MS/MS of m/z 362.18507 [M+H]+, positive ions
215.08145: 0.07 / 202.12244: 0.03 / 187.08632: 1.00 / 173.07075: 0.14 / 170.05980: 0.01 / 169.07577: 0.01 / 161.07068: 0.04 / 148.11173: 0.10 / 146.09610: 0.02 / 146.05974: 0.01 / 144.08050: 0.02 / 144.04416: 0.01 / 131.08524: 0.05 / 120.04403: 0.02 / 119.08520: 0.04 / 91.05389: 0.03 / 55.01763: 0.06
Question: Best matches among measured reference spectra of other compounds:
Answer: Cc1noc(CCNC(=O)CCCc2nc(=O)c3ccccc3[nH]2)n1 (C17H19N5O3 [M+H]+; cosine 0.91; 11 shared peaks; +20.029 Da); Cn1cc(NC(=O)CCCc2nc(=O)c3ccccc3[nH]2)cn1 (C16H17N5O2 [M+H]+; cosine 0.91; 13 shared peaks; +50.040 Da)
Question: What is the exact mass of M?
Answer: 361.1790
Question: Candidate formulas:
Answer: C12H29F2N5OS2 (-1.0 ppm), C22H23N3O2 (-3.4 ppm), C15H28F4NO2P (-4.4 ppm), C14H24FN5O5 (+4.6 ppm); 27 CHNOPSFCl formulas within 5 ppm
Question: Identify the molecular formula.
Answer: C22H23N3O2
Question: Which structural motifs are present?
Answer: amide, benzene ring, pyrimidine
Question: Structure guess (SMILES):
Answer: CC1CN(C(=O)CCCc2nc3ccccc3c(=O)[nH]2)Cc2ccccc21
Question: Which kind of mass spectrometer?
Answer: Orbitrap ID-X
Question: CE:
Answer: NCE 60%
